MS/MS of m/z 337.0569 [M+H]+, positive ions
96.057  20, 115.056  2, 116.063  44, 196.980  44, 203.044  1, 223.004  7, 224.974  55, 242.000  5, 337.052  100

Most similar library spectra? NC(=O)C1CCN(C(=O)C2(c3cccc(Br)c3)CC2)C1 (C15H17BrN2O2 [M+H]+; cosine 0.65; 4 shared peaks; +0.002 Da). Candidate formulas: C11H11F3N4O3S (-2.3 ppm), C21H11ClF2 (-6.3 ppm), C12H20Cl2F2O2S (-9.8 ppm); 114 CHNOPSFCl formulas within 10 ppm. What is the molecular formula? C11H11F3N4O3S. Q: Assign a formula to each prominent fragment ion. 223.004 C8H6F3O2S+. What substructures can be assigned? sulfonamide, benzene ring, trifluoromethyl. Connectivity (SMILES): Cc1nn[nH]c1NS(=O)(=O)c1ccc(OCC(F)(F)F)cc1. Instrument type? Bruker timsTOF Pro 2. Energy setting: 20 eV. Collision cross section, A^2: 194.0.
